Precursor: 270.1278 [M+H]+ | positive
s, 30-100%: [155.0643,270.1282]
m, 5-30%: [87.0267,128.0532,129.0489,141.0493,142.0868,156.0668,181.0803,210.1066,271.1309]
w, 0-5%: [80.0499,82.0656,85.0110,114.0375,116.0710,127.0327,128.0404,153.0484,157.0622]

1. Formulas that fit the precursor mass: C20H15N (+0.3 ppm), C9H20FN3O3S (-1.6 ppm), C12H19N3O2S (+2.7 ppm); 19 CHNOPSFCl formulas within 10 ppm
2. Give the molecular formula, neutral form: C12H19N3O2S
3. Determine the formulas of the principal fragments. 210.1066 C10H16N3S+; 181.0803 C9H13N2S+; 155.0643 C7H11N2S+; 141.0493 C6H9N2S+; 129.0489 C5H9N2S+
4. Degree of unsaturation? 5
5. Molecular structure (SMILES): COC(=O)CN1CCN(c2nc(C)c(C)s2)CC1
6. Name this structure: methyl 2-[4-(4,5-dimethyl-1,3-thiazol-2-yl)piperazin-1-yl]acetate
7. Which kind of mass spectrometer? Bruker timsTOF Pro 2
8. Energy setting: stepped 20/40/60 eV
9. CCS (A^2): 162.9
